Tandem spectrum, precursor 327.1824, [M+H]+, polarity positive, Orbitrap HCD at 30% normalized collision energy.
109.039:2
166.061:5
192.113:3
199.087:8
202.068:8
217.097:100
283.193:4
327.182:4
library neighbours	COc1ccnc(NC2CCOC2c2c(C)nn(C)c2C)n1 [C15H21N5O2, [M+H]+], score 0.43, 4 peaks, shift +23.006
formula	C18H22N4O2
precursor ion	C18H23N4O2+
fragments	283.193 C17H23N4+; 199.087 C12H11N2O+; 192.113 C10H14N3O+; 166.061 C7H8N3O2+
smiles	Cc1cccc(-c2nc(C(=O)N3CC(=O)N(C)C(C)C3)c(C)[nH]2)c1
